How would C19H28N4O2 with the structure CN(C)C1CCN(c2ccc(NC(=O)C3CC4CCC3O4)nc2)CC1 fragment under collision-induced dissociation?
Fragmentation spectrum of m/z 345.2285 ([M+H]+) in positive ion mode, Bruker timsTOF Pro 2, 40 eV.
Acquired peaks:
strong (>30%): 345.2295 [C19H29N4O2+] 300.1710 [C17H22N3O2+] 299.2234 [C18H27N4+] 247.1558 [C13H19N4O+] 221.1762 [C12H21N4+] 176.1186 [C10H14N3+]
medium (5-30%): 327.2183 [C19H27N4O+] 282.1607 [C17H20N3O+] 274.1558 [C15H20N3O2+] 256.1446 [C15H18N3O+] 254.1655 [C16H20N3+] 246.1239 [C13H16N3O2+] 202.0975 [C11H12N3O+] 176.0825 [C9H10N3O+] 159.0920 [C10H11N2+] 150.1030 [C8H12N3+] 133.0762 [C8H9N2+] 122.0716 [C6H8N3+] 97.0647 [C6H9O+] 79.0541 [C6H7+]
Collision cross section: 194.1
